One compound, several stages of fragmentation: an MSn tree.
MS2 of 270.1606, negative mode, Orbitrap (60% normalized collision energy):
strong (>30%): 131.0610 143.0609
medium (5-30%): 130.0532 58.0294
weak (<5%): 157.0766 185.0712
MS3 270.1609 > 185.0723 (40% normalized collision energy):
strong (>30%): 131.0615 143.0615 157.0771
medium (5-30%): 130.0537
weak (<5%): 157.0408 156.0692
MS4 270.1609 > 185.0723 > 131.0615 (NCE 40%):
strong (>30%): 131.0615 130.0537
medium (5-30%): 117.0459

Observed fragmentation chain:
C16H20N3O- -(C5H11N)-> C11H9N2O- -(C3H2O)-> C8H7N2-
- Selected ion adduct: [M-H]-
- What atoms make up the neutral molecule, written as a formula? C16H21N3O
- Tentative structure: O=C(CCCc1nc2ccccc2[nH]1)NC1CCCC1
